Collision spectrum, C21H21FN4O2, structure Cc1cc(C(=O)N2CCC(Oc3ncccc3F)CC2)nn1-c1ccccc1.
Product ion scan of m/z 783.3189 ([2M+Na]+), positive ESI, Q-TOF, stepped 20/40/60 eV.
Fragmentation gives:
[185.071,3] C11H9N2O+
[268.145,4] C16H18N3O+
[290.127,13] C16H17N3NaO+
[403.154,100] C21H21FN4NaO2+
CCS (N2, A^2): 291.5
